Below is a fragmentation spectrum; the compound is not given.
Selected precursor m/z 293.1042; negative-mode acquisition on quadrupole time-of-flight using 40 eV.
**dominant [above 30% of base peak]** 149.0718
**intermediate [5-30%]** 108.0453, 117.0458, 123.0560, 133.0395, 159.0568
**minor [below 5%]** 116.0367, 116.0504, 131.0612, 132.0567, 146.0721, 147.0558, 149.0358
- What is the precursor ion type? [M-H]-
- What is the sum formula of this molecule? C16H14N4O2
- Can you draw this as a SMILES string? Cc1ccc2c(n1)OCCN2C(=O)c1cccc2cn[nH]c12
